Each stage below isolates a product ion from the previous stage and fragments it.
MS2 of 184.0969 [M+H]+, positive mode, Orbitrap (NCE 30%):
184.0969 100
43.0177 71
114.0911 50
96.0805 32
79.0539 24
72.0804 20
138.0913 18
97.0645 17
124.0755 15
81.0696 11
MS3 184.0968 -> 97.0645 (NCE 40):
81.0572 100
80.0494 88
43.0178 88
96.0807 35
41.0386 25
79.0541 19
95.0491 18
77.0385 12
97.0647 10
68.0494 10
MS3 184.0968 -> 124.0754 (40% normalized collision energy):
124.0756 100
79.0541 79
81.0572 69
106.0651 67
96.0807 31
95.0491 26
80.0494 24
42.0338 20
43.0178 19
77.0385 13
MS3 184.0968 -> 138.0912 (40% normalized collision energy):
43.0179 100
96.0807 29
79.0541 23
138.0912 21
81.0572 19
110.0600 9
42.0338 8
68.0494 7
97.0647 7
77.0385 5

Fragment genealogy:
C9H14NO3+ -(C2H4O2)-> C7H10NO+
C9H14NO3+ -(CH2O2)-> C8H12NO+
Based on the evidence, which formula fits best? C9H13NO3. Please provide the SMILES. CCC(C(=O)O)c1c(C)noc1C.
